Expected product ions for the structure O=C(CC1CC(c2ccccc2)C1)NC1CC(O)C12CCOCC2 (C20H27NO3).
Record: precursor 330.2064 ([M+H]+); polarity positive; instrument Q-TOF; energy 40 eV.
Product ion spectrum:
173.097/8
155.086/11
145.101/8
140.108/19
123.081/18
122.097/8
105.071/12
96.082/8
95.086/10
93.070/16
91.055/100
79.056/8
